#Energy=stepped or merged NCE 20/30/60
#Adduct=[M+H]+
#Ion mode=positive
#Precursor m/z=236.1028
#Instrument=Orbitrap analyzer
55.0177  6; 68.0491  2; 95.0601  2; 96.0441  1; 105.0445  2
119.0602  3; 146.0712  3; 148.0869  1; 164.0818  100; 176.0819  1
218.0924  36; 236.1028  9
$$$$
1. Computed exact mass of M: 235.0957
2. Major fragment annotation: 218.0924 C11H12N3O2+, 164.0818 C8H10N3O+, 55.0177 C3H3O+
3. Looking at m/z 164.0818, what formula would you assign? C8H10N3O+
4. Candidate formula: C11H13N3O3
5. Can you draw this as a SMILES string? Cc1cc(=O)n(CCC(=O)O)c2nn(C)cc12
